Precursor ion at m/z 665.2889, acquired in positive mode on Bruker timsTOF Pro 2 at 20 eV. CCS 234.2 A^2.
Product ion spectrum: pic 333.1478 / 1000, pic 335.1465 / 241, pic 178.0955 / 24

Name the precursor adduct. [2M+H]+. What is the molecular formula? C17H21ClN4O. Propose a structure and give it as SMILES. Cc1ccc(Cl)cc1CNC(=O)N1CCC(c2ccn[nH]2)CC1. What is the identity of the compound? N-[(5-chloro-2-methylphenyl)methyl]-4-(1H-pyrazol-5-yl)piperidine-1-carboxamide.
